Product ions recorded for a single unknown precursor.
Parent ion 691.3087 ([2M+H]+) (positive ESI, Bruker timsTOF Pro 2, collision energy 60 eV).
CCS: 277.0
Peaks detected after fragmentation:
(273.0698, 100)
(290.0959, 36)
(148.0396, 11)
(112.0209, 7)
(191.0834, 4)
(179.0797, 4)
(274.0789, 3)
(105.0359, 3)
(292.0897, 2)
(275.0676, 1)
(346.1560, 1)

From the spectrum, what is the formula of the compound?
C18H23N3O2S
Give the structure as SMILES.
Cc1ncc(CN(C)C(=O)c2ccc(C(=O)NC(C)(C)C)cc2)s1
What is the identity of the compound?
N4-tert-butyl-N1-methyl-N1-[(2-methyl-1,3-thiazol-5-yl)methyl]benzene-1,4-dicarboxamide
